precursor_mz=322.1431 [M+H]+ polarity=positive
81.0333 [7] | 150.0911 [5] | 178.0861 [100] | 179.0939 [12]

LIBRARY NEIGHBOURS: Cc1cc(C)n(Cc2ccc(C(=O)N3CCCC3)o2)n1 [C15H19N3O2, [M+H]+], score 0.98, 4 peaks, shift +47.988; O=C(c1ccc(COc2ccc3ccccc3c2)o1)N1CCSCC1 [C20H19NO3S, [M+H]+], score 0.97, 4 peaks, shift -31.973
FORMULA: C20H19NO3
RDBE: 12
SMILES: O=C(c1ccc(COc2cccc3ccccc23)o1)N1CCCC1
INSTRUMENT: Orbitrap ID-X
COLLISION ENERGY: NCE 20%
